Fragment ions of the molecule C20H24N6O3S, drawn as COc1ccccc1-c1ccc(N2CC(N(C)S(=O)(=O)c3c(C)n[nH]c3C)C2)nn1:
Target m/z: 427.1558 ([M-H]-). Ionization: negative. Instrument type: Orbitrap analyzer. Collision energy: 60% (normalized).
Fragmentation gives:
94.053 (21) C5H6N2- / 110.048 (22) / 135.079 (100) C7H9N3- / 150.103 (37) / 158.015 (46) / 185.059 (17) / 198.066 (17) / 200.082 (11)
